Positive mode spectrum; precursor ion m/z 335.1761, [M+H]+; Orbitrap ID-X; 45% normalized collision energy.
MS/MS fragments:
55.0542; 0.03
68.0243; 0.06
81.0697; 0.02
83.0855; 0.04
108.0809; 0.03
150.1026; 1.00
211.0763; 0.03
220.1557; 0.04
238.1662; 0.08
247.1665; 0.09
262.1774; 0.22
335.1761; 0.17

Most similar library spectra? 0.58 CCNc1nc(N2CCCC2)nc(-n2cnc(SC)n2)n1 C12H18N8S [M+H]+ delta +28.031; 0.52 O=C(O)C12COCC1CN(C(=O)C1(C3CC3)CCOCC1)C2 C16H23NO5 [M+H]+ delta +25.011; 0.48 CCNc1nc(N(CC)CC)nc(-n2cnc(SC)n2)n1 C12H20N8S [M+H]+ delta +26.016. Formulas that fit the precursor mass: C14H22N8S (0.0 ppm), C11H20F2N8O2 (+3.3 ppm), C18H26ClF3 (+3.9 ppm); 22 CHNOPSFCl formulas within 5 ppm. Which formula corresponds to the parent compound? C14H22N8S. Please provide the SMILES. CSc1ncn(-c2nc(N(C)C)nc(N3CCCCCC3)n2)n1. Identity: 4-(AZEPAN-1-YL)-N,N-DIMETHYL-6-[3-(METHYLSULFANYL)-1H-1,2,4-TRIAZOL-1-YL]-1,3,5-TRIAZIN-2-AMINE.
